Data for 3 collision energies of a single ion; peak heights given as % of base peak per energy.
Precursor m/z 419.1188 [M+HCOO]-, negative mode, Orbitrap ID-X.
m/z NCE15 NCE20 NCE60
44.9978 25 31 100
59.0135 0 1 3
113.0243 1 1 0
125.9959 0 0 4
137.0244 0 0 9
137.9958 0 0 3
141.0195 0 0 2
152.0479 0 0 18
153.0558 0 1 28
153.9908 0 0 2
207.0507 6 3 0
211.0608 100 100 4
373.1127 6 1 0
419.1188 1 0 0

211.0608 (C10H11O5-) dominates at low energy and 44.9978 (CHO2-) at high energy.
1. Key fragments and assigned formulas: 211.0608 C10H11O5-; 153.0558 C8H9O3-; 152.0479 C8H8O3-; 44.9978 CHO2-
2. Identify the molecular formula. C16H22O10
3. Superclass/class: Hydrolyzable tannins
4. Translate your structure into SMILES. COc1cc(C(=O)OC2OC(CO)C(O)C(O)C2O)cc(OC)c1OC
5. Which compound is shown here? C16H22O10
